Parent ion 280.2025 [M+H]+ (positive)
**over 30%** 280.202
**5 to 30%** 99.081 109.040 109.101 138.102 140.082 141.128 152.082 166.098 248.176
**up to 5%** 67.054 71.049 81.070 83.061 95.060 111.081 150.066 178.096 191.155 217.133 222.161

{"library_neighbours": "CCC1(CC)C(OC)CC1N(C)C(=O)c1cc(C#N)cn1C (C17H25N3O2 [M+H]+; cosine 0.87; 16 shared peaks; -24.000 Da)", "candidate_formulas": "C15H25N3O2 (+2.0 ppm), C10H26ClN7 (+5.0 ppm), C8H22FN9O (+7.5 ppm); 7 CHNOPSFCl formulas within 10 ppm", "formula": "C15H25N3O2", "name": "N-(2,2-diethyl-3-methoxycyclobutyl)-N,1-dimethyl-1H-pyrazole-5-carboxamide", "smiles": "O=C(c1ccnn1C)N(C)C1CC(OC)C1(CC)CC", "instrument": "Bruker timsTOF Pro 2", "collision_energy": "20 eV", "ccs": "170.8"}
